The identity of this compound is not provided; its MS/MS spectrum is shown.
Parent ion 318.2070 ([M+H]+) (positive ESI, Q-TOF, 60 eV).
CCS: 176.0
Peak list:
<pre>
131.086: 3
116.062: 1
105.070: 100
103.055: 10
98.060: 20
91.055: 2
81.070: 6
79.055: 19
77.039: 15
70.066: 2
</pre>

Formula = C19H27NO3
Smiles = Cc1cccc(C2(CNC(=O)C3(O)CCOCC3)CCCC2)c1
